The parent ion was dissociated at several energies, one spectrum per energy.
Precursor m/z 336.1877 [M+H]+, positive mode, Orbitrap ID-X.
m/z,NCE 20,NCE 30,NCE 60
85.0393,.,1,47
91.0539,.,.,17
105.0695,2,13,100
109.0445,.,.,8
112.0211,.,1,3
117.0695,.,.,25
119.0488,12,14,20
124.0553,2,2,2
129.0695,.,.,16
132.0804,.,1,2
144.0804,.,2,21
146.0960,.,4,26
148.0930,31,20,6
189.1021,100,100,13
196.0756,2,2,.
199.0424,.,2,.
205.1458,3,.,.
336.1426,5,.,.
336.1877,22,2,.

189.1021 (C11H13N2O+) rules the low-energy spectrum, and 105.0695 (C8H9+) rules the high-energy one.
For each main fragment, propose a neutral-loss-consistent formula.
189.1021 C11H13N2O+, 148.0930 C7H12F2N+, 146.0960 C10H12N+, 144.0804 C10H10N+, 129.0695 C10H9+, 117.0695 C9H9+, 105.0695 C8H9+, 91.0539 C7H7+
Give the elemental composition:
C18H23F2N3O
Suggested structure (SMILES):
O=C(NCC1Cc2ccccc2CN1)N1CCC2(CC1)CC2(F)F
